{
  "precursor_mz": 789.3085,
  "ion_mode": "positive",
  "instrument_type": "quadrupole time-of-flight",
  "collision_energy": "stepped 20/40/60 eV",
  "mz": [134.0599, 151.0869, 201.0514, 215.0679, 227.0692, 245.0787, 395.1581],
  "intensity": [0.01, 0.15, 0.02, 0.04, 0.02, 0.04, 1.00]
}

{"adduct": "[2M+H]+", "neutral_mass": "394.1504", "formula": "C20H21F3N2O3", "fragments": "395.1581 C20H22F3N2O3+, 245.0787 C12H12F3O2+, 215.0679 C11H10F3O+, 151.0869 C8H11N2O+", "smiles": "Cc1ccncc1CC(=O)NC1(c2cccc(OC(F)(F)F)c2)CCOCC1", "name": "2-(4-methylpyridin-3-yl)-N-{4-[3-(trifluoromethoxy)phenyl]oxan-4-yl}acetamide"}
